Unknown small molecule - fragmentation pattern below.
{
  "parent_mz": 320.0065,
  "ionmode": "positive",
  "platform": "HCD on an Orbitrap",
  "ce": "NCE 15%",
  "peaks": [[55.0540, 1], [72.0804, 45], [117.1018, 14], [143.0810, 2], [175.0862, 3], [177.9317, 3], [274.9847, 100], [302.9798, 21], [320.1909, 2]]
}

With [M+H]+ as the ion type, we get M = 320.0065 - 1.0073 = 318.9992.
The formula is C10H14BrN3O2S (+0.7 ppm, RDBE 5).
Product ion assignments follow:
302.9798 C10H12BrN2O2S+, loss of ammonia (H3N)
274.9847 C9H12BrN2OS+, loss of formamide (or NH3 + CO) (CH3NO)
177.9317 C4H5BrNS+, loss of C6H10N2O2
117.1018 C5H13N2O+, loss of C5H2BrNOS
72.0804 C4H10N+, loss of C6H5BrN2O2S; valine immonium
Portions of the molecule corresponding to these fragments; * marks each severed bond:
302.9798 *C(=O)C(NC(=O)Nc1cscc1Br)C(C)C
274.9847 *C(NC(=O)Nc1cscc1Br)C(C)C
177.9317 *Nc1cscc1Br
117.1018 *NC(C(N)=O)C(C)C
Output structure c1(NC(=O)NC(C(N)=O)C(C)C)cscc1Br, formula C10H14BrN3O2S.
